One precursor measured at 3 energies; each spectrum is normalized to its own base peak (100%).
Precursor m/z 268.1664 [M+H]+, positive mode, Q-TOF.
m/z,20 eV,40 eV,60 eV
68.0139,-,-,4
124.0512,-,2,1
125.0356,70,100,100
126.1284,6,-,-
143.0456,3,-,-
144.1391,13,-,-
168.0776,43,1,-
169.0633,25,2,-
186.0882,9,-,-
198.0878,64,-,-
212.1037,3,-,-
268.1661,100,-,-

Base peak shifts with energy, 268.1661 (C13H22N3O3+) first, then 125.0356 (C5H5N2O2+) at the top of the ramp.
- Give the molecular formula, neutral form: C13H21N3O3
- Give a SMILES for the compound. Cn1nc(C(=O)N2CCOC(C(C)(C)C)C2)cc1O
